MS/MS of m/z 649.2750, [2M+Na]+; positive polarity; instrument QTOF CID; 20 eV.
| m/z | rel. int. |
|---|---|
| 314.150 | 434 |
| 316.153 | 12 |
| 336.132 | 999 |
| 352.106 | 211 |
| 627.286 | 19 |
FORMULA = C17H19N3O3
FRAGMENTS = 336.132 C17H19N3NaO3+
